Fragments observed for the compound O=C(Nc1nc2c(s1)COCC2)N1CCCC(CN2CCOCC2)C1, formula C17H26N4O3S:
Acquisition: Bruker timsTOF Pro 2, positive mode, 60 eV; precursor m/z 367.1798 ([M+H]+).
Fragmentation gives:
[
153.013 [100]
183.023 [40]
155.008 [8]
100.076 [7]
94.028 [7]
183.029 [7]
]
Ion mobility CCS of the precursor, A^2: 186.4
